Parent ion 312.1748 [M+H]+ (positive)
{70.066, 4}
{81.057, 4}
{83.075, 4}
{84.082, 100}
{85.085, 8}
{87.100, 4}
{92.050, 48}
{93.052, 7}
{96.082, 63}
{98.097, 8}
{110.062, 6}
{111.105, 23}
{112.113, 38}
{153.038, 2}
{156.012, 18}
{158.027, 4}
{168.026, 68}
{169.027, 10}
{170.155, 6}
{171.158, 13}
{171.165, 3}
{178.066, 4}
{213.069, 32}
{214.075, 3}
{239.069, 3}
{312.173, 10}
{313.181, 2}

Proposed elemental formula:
C15H25N3O2S
Can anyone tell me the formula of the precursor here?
C15H26N3O2S+
In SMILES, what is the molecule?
CCN(CCCN1CCCC1)S(=O)(=O)c1cnccc1C
Which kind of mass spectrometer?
Bruker timsTOF Pro 2
CE:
40 eV
